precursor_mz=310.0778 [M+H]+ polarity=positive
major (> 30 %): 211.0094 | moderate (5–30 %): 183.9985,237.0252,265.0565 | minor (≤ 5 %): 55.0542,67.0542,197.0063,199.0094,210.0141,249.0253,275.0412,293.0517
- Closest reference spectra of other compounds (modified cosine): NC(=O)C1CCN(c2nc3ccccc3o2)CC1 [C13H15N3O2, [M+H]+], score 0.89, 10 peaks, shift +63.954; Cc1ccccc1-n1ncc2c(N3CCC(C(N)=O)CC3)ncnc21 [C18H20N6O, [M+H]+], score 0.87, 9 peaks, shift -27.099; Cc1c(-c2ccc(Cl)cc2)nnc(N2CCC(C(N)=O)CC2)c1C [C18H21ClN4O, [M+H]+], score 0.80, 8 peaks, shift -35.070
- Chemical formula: C14H16ClN3OS
- Top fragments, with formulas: 265.0565 C13H14ClN2S+, 237.0252 C11H10ClN2S+, 211.0094 C9H8ClN2S+, 183.9985 C8H7ClNS+, 67.0542 C5H7+, 55.0542 C4H7+
- In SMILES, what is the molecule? Cc1cc(Cl)cc2sc(N3CCC(C(N)=O)CC3)nc12
- Which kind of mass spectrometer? Orbitrap ID-X
- Energy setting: NCE 60
